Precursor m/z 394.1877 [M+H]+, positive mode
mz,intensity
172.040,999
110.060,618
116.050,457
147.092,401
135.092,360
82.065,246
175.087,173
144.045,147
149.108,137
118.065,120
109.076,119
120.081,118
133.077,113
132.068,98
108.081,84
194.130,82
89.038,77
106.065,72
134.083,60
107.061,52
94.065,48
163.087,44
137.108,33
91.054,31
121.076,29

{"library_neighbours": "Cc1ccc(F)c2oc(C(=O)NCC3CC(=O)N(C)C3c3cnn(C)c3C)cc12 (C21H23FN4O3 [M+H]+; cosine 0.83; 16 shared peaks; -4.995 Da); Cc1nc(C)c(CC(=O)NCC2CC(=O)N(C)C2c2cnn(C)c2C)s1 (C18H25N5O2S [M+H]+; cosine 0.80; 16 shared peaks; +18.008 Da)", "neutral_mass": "393.1801", "candidate_formulas": "C21H23N5O3 (+0.8 ppm), C18H27ClF3N3O (+2.4 ppm), C10H26ClF2N9O3 (-2.8 ppm), C18H33Cl2N3S (+8.1 ppm); 81 CHNOPSFCl formulas within 10 ppm", "formula": "C21H23N5O3", "fragments": "175.087 C10H11N2O+, 172.040 C10H6NO2+, 147.092 C9H11N2+, 144.045 C9H6NO+, 135.092 C8H11N2+, 116.050 C8H6N+, 110.060 C6H8NO+, 82.065 C5H8N+", "smiles": "n1c(O)ccc2cccc(C(=O)NCC3CC(=O)N(C)C3c3cnn(C)c3C)c12", "instrument": "Bruker timsTOF Pro 2", "collision_energy": "60 eV", "ccs": "189.3"}
